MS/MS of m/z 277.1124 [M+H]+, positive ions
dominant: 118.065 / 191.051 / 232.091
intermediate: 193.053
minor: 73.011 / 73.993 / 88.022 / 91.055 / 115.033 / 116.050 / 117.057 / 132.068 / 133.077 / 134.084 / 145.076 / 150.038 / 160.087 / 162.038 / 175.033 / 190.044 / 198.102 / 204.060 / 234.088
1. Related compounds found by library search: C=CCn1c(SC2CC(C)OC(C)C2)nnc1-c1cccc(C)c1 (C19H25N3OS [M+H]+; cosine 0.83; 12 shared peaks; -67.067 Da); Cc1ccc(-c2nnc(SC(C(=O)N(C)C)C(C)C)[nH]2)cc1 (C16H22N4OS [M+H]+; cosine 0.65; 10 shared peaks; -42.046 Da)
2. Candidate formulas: C9H19ClF2N2O3 (-0.4 ppm), C10H17FN4O2S (-1.8 ppm), C13H16N4OS (+2.3 ppm), C8H16F4N4S (+7.0 ppm), C15H17ClN2O (+7.9 ppm); 25 CHNOPSFCl formulas within 10 ppm
3. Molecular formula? C13H16N4OS
4. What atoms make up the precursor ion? C13H17N4OS+
5. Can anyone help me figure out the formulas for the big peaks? 232.091 C12H14N3S+, 204.060 C10H10N3S+, 190.044 C9H8N3S+, 160.087 C9H10N3+, 73.011 C3H5S+
6. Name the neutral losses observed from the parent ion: CH3NO (formamide (or NH3 + CO)) to 232.091
7. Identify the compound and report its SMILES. CCC(Sc1nnc(-c2ccc(C)cc2)[nH]1)C(N)=O
8. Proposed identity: 2-{[5-(4-methylphenyl)-4H-1,2,4-triazol-3-yl]sulfanyl}butanamide
9. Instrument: Bruker timsTOF Pro 2
10. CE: 40 eV
11. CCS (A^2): 163.8
